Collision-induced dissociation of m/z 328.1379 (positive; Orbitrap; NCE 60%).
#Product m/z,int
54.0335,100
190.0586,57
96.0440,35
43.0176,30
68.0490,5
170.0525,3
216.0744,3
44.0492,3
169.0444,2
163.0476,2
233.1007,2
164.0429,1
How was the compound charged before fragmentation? [M+H]+. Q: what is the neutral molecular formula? C14H16F3N5O. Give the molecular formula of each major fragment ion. 190.0586 C7H7F3N3+; 96.0440 C5H6NO+; 54.0335 C3H4N+. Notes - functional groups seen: tertiary amine; piperazine; pyrimidine; trifluoromethyl. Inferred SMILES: Cc1oncc1CN1CCN(c2nccc(C(F)(F)F)n2)CC1.
